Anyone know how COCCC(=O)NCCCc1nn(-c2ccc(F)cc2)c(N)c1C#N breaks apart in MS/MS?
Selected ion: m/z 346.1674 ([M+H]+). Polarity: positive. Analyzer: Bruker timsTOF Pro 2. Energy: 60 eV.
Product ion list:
110.0402:277 122.0409:226 149.0514:694 161.0518:219[C9H6FN2+] 173.0514:866[C10H6FN2+] 174.0505:473 175.0573:534 176.0658:257 177.0827:999 186.0595:288[C11H7FN2+] 188.0622:435[C10H7FN3+] 189.0826:282[C11H10FN2+] 199.0673:403[C12H8FN2+] 201.0833:485[C12H10FN2+] 202.0825:283 215.0732:484[C11H8FN4+]
CCS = 186.4
